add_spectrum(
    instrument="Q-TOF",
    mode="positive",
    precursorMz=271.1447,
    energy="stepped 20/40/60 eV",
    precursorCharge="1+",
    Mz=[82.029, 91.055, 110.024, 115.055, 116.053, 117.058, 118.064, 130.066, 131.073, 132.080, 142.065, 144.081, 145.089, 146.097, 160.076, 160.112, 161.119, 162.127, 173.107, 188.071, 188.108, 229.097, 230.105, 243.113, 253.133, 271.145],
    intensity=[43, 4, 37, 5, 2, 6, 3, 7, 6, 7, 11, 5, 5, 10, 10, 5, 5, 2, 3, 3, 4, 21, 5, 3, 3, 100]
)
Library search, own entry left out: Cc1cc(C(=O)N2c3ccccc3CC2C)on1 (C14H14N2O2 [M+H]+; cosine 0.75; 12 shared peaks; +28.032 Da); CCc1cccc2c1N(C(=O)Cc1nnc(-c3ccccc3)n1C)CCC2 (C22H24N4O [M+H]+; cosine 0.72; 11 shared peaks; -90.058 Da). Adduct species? [M+H]+. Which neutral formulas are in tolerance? C8H20ClFN6O (+1.1 ppm), C16H18N2O2 (+2.2 ppm), C10H20F2N2O4 (-6.3 ppm), C9H15FN8O (+7.9 ppm), C11H24FO4P (-8.1 ppm); 19 CHNOPSFCl formulas within 10 ppm. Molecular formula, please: C16H18N2O2. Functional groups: amide, benzene ring. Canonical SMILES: Cc1cc(C(=O)N2CCC(C)c3cccc(C)c32)on1. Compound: 4,8-dimethyl-1-(3-methyl-1,2-oxazole-5-carbonyl)-1,2,3,4-tetrahydroquinoline.
